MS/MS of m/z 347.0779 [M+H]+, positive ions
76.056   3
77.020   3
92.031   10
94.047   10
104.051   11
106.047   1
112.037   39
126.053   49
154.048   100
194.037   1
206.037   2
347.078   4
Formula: C15H14ClF3N2O2
Fragments: 154.048 C5H7F3NO+, 126.053 C4H7F3N+, 112.037 C3H5F3N+, 104.051 C4H7FNO+, 92.031 C3H4F2N+
Smiles: Cc1cc(OCC(=O)N(C)CC(F)(F)F)c2cc(Cl)ccc2n1
Instrument: Bruker timsTOF Pro 2
Collision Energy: 40 eV
Ccs: 173.8
